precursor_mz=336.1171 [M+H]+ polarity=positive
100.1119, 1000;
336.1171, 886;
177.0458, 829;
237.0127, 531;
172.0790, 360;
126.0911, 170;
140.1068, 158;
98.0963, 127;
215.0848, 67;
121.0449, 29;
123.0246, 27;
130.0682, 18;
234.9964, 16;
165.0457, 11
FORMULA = C16H18FN3O2S
FRAGMENTS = 237.0127 C10H6FN2O2S+, 172.0790 C8H14NOS+, 140.1068 C8H14NO+, 126.0911 C7H12NO+, 100.1119 C6H14N+, 98.0963 C6H12N+
RDBE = 9
SMILES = CC1CCCCN1C(=O)CSc1nnc(-c2ccc(F)cc2)o1
INSTRUMENT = Orbitrap ID-X
COLLISION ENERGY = NCE 20%
